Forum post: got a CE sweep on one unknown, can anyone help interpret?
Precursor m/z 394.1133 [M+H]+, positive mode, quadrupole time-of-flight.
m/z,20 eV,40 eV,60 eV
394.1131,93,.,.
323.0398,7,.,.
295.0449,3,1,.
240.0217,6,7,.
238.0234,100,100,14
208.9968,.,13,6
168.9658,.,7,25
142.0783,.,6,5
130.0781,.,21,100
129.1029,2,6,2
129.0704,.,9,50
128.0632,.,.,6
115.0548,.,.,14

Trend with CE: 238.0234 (C11H13BrN+) dominant early, 130.0781 (C10H10+) dominant late.
Formula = C18H24BrN3O2
Smiles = O=C(CN1CCCC1c1cccc(Br)c1)NCC(=O)N1CCCC1
